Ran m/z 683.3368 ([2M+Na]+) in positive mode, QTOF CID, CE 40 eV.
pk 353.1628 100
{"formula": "C22H22N2O", "fragments": "353.1628 C22H22N2NaO+"}
